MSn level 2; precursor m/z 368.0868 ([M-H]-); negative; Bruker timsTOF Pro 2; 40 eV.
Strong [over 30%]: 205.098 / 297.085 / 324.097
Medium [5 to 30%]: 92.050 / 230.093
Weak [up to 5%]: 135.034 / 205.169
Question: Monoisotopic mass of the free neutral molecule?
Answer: 369.0936
Question: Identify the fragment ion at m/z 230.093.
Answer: C12H12N3O2-
Question: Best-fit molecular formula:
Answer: C16H14F3N3O4
Question: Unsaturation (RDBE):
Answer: 10
Question: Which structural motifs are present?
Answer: carboxylic acid, amide, benzene ring, morpholine, pyrazole, trifluoromethyl
Question: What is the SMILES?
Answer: O=C(O)c1cnn(-c2ccc(C(=O)N3CCOCC3)cc2)c1C(F)(F)F
